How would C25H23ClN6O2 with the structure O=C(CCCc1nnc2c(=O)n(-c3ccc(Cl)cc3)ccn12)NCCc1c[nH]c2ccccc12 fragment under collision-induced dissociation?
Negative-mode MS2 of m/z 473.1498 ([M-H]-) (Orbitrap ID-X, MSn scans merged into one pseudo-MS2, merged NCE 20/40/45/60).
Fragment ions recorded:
58.030	10 (C2H4NO-)
94.041	9
136.052	12
142.066	22 (C10H8N-)
153.078	20
159.044	10
200.083	9
201.103	14 (C12H13N2O-)
259.039	10 (C12H8ClN4O-)
320.152	20
322.131	100 (C17H16N5O2-)
473.150	17 (C25H22ClN6O2-)
